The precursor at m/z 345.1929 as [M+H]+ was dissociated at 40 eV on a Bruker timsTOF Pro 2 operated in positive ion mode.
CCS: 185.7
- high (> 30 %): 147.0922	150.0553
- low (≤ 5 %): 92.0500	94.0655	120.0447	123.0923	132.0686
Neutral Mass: 344.1848
Precursor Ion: C18H25N4O3+
Fragments: 150.0553 C8H8NO2+, 147.0922 C9H11N2+, 92.0500 C6H6N+
Formula: C18H24N4O3
Rdbe: 9
Groups: amide, methoxy, pyridine, pyrrolidine, imidazole
Smiles: COc1nc(C)ccc1C(=O)N1CC(OC)CC1c1nc(C)c(C)[nH]1
